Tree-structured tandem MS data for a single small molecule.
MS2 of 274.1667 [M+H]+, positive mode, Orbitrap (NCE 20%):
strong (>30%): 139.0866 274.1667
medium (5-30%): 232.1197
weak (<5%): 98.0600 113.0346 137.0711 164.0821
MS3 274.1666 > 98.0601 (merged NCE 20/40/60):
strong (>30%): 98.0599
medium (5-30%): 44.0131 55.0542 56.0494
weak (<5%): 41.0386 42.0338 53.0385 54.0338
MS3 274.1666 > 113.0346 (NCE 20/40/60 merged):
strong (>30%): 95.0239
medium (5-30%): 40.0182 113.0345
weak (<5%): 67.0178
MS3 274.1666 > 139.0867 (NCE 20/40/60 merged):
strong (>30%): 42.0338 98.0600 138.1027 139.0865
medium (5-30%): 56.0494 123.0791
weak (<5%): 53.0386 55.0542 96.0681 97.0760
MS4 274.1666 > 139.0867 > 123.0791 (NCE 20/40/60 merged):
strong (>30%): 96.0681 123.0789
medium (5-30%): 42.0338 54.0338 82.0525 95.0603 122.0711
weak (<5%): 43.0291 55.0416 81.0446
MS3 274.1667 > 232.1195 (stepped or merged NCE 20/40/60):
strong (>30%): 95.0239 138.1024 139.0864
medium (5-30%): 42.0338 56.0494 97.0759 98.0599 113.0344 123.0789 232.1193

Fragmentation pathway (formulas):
C14H20N5O+ -(C7H9N3)-> C7H11N2O+
C14H20N5O+ -(C3H6)-> C11H14N5O+
- From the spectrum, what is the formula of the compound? C14H19N5O
- What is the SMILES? N(C(=O)c1ccnn1C(C)C)c1cc(CC)nc(C)n1
